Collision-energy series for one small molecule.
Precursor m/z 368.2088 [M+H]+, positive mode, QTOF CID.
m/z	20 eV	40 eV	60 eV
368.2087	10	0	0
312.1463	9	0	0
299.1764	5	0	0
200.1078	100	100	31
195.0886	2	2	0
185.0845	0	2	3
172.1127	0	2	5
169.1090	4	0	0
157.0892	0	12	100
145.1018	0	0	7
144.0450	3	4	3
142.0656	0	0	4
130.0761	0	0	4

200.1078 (C13H14NO+) dominates at low energy and 157.0892 (C11H11N+) at high energy.
Q: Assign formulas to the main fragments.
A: 200.1078 C13H14NO+; 157.0892 C11H11N+
Q: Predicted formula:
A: C20H25N5O2
Q: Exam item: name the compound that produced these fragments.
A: 6-tert-butyl-2-{2-[(1H-1,2,3-triazol-1-yl)methyl]morpholine-4-carbonyl}-1H-indole
Q: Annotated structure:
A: CC(C)(C)c1ccc2cc(C(=O)N3CCOC(Cn4ccnn4)C3)[nH]c2c1
